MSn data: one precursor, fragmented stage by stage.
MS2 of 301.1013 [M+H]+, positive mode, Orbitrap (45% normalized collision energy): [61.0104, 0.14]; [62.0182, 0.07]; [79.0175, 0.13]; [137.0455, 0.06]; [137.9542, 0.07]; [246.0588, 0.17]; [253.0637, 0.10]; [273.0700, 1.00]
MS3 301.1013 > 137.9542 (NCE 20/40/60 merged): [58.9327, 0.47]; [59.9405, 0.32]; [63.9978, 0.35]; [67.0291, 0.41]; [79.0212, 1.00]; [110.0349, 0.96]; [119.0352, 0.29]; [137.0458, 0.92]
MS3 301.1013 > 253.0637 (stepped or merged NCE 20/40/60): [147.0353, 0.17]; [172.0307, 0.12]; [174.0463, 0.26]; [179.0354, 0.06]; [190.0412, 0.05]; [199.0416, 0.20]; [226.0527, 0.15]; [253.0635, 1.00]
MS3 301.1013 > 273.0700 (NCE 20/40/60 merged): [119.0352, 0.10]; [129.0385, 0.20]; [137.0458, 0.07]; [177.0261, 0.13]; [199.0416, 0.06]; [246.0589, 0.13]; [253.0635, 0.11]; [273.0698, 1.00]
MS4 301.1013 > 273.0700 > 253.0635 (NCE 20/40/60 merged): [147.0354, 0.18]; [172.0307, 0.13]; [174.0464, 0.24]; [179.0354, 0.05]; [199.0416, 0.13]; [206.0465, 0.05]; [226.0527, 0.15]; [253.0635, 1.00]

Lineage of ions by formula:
C14H11F2N6+ -(C2H5F)-> C12H6FN6+
C14H11F2N6+ -(C2H4)-> C12H7F2N6+ -(FH)-> C12H6FN6+
Q: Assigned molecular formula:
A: C14H10F2N6
Q: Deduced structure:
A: c1nc2c(Nc3cc(F)cc(F)c3)nc(C#N)nc2n1CC
Q: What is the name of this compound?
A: Cruzain-IN-1
